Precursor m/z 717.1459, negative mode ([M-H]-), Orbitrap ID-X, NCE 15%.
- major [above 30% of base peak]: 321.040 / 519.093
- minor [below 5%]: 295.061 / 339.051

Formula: C36H30O16
Smiles: O=C(O)C(Cc1ccc(O)c(O)c1)OC(=O)C=Cc1ccc(O)c2c1C(C(=O)OC(Cc1ccc(O)c(O)c1)C(=O)O)C(c1ccc(O)c(O)c1)O2
Name: Salvianolic acid B
